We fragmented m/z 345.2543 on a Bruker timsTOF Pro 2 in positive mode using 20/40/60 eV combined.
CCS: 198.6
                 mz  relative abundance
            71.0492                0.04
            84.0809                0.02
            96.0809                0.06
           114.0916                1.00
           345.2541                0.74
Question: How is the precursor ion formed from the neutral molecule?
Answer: [M+H]+
Question: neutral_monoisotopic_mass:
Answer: 344.2464
Question: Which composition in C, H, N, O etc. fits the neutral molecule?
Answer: C21H32N2O2
Question: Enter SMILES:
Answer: Cc1ccc(CCC2CCN(C(=O)CN3CCC(CO)C3)CC2)cc1
